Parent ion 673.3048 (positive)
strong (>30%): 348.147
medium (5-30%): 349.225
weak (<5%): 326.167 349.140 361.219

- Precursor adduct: [2M+Na]+
- Formula: C14H23N5O2S
- double_bond_equivalents: 6
- Instrument: Bruker timsTOF Pro 2
- Which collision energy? 20 eV
- CCS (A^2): 249.9
